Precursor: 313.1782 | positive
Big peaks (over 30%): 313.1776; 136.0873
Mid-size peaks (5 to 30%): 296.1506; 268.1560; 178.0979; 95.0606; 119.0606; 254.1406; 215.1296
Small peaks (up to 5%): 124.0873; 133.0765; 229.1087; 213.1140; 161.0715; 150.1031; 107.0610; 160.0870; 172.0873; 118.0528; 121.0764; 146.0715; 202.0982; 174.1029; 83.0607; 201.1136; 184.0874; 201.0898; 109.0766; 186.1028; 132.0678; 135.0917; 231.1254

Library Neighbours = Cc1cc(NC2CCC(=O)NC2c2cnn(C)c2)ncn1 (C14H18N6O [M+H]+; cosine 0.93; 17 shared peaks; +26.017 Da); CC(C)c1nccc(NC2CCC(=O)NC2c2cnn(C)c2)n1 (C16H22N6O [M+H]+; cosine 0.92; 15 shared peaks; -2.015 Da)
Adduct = [M+H]+
Neutral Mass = 312.1699
Formula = C16H20N6O
Fragments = 296.1506 C16H18N5O+; 268.1560 C15H18N5+; 178.0979 C9H12N3O+; 136.0873 C7H10N3+; 95.0606 C5H7N2+
Rdbe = 10
Groups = lactam; pyrazole; pyrimidine
Smiles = Cn1cc(C2NC(=O)CCC2Nc2ccnc(C3CC3)n2)cn1
Instrument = Bruker timsTOF Pro 2
Collision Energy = 20/40/60 eV combined
Ccs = 179.9
